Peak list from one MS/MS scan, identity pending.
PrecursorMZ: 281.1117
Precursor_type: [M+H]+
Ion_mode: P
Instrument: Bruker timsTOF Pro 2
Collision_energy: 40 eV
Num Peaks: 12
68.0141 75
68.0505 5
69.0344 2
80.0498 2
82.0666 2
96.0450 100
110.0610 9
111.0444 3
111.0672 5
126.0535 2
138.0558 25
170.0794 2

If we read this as [M+H]+, the neutral should be 281.1117 - 1.0073 = 280.1044 Da.
Accurate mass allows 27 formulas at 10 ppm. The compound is C11H15F3N2O3 (+3.4 ppm, 4 rings plus double bonds).
Assigned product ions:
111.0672 C6H9NO+, loss of C5H7F3NO2
96.0450 C5H6NO+, loss of C6H10F3NO2
68.0505 C4H6N+, loss of C7H10F3NO3
Substructures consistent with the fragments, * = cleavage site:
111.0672 *c1c(CC)noc1C
Formula C11H15F3N2O3 - structure CCc1noc(C)c1C(=O)NCC(C)(O)C(F)(F)F.
